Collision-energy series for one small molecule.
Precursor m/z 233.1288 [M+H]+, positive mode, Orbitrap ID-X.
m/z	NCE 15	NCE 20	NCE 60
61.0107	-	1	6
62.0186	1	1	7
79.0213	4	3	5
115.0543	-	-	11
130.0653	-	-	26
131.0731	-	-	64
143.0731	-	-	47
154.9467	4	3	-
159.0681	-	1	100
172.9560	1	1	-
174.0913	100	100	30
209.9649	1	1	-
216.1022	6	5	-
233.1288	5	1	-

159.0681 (C10H9NO+) becomes the base peak at high energy, while 174.0913 (C11H12NO+) holds that role at low energy.
1. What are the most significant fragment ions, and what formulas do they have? 174.0913 C11H12NO+, 159.0681 C10H9NO+, 143.0731 C10H9N+, 131.0731 C9H9N+, 130.0653 C9H8N+, 115.0543 C9H7+
2. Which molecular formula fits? C13H16N2O2
3. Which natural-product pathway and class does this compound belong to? Alkaloids; Tryptophan alkaloids
4. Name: Melatonin
5. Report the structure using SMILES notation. COc1ccc2[nH]cc(CCNC(C)=O)c2c1
